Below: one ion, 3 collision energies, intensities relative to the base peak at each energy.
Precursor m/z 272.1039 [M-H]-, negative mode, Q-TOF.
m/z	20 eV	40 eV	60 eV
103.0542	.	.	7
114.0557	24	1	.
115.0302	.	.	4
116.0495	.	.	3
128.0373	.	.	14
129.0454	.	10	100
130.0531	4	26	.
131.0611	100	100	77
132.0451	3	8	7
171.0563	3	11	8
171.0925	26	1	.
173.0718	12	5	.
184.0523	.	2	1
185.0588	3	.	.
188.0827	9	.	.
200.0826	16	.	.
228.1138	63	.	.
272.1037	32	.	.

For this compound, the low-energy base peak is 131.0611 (C8H7N2-) and the high-energy base peak is 129.0454 (C8H5N2-).
fragments: 228.1138 C13H14N3O-; 200.0826 C11H10N3O-; 173.0718 C10H9N2O-; 171.0563 C10H7N2O-; 131.0611 C8H7N2-; 129.0454 C8H5N2-; 114.0557 C5H8NO2-
formula: C14H15N3O3
smiles: Cc1ccn2ncc(C(=O)N(CC(=O)O)C3CC3)c2c1
